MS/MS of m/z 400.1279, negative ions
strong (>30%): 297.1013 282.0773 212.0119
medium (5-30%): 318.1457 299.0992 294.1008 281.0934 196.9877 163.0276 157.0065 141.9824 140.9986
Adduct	[M+HCOO]-
Formula	C16H22ClN3O4
Precursor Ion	C17H23ClN3O6-
Groups	amide; methoxy; primary amine; benzene ring; piperidine; aryl chloride
Smiles	COc1cc(C(=O)N2CCCCC2CN)cc(Cl)c1OCC(N)=O
Instrument	Bruker timsTOF Pro 2
Collision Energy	40 eV
Ccs	196.5
